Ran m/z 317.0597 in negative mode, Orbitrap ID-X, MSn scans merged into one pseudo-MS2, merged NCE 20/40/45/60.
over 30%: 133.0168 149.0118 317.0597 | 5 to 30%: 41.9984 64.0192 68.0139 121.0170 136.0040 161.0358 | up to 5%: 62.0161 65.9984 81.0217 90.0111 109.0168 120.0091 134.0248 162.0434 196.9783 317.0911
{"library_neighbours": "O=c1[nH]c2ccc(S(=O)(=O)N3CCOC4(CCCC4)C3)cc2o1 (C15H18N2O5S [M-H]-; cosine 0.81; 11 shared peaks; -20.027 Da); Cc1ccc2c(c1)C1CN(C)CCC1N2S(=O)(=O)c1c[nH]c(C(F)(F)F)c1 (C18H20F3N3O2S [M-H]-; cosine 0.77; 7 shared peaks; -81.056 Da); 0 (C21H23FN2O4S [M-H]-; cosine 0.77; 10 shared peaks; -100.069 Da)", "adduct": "[M-H]-", "candidate_formulas": "C10H12ClF5N4 (-0.3 ppm), C10H15ClN6O2S (+1.3 ppm), C15H14N2O4S (-1.4 ppm); 39 CHNOPSFCl formulas within 5 ppm", "formula": "C15H14N2O4S", "smiles": "O=S(=O)(c1ccc2[nH]c(=O)oc2c1)N(C)Cc1ccccc1"}
